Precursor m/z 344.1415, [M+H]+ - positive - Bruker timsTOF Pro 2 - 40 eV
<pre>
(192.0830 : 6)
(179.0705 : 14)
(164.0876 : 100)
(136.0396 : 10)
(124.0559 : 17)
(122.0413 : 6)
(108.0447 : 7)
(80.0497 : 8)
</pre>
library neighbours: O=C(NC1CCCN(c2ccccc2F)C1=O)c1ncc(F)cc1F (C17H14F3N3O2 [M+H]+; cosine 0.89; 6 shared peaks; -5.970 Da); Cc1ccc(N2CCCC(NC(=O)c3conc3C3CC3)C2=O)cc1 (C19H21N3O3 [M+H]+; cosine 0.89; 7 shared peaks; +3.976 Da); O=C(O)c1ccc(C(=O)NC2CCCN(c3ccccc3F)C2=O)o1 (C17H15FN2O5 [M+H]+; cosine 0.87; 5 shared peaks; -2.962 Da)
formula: C18H18FN3O3
fragments: 164.0876 C10H11FN+; 136.0396 C7H6NO2+; 124.0559 C7H7FN+; 108.0447 C6H6NO+; 80.0497 C5H6N+
smiles: Cn1ccc(C(=O)NC2CCCN(c3ccccc3F)C2=O)cc1=O
name: N-[1-(2-fluorophenyl)-2-oxopiperidin-3-yl]-1-methyl-2-oxo-1,2-dihydropyridine-4-carboxamide
